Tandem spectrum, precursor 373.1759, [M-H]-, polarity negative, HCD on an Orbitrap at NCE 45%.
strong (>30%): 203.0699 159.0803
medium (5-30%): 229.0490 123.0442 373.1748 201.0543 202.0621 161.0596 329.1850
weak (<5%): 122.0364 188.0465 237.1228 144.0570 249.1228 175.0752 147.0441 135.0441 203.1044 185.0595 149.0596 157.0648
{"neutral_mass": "374.1842", "formula": "C20H26N2O5", "fragments": "229.0490 C13H9O4-; 203.0699 C12H11O3-; 159.0803 C11H11O-", "smiles": "Cc1c(CC(=O)NCCCN2CCOCC2)c(=O)oc2c(C)c(O)ccc12"}
